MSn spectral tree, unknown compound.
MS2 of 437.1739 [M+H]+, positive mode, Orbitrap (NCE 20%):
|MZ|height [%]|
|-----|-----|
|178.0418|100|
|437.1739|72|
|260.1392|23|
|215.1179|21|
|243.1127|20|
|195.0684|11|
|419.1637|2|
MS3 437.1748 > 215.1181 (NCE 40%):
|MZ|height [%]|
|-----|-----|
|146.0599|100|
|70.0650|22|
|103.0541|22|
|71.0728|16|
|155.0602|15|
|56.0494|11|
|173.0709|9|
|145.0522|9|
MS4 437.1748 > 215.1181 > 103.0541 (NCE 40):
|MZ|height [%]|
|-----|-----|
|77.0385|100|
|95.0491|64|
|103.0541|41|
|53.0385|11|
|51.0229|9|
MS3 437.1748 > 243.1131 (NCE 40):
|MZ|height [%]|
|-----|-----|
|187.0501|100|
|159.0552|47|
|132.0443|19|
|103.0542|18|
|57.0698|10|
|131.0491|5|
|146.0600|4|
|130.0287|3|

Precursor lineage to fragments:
C24H26ClN4O2+ -(C11H11ClN2O)-> C13H15N2O+
C24H26ClN4O2+ -(C10H11ClN2)-> C14H15N2O2+
Q: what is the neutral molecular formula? C24H25ClN4O2. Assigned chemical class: Organoheterocyclic compounds > Diazanaphthalenes > Benzodiazines. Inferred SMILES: CC(C)Cn1nc(CC(=O)NCCc2c[nH]c3ccc(Cl)cc23)c2ccccc2c1=O.
